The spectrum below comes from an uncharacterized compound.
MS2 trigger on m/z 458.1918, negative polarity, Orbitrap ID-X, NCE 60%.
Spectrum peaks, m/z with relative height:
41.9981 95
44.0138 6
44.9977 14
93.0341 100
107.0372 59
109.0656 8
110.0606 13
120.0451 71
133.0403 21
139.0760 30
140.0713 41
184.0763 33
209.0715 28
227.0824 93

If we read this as [M+HCOO]-, the neutral should be 458.1918 - 44.9982 = 413.1936 Da.
Accurate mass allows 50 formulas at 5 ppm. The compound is C22H27N3O5 (-3.6 ppm, 11 rings plus double bonds).
Assigned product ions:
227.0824 C13H11N2O2-, loss of C10H17NO5
209.0715 C13H9N2O-, loss of C10H19NO6
184.0763 C12H10NO-, loss of C11H18N2O6
140.0713 C7H10NO2-, loss of C16H18N2O5
139.0760 C8H11O2-, loss of C15H17N3O5
120.0451 C7H6NO-, loss of C16H22N2O6
107.0372 C6H5NO-, loss of C17H23N2O6
93.0341 C6H5O-, loss of C17H23N3O6
41.9981 CNO-, loss of C22H28N2O6; cyanate
Note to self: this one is NC(=O)c1ccccc1Oc1ccc(NC(=O)NC(CCO)C2CCOCC2)cc1, C22H27N3O5.
A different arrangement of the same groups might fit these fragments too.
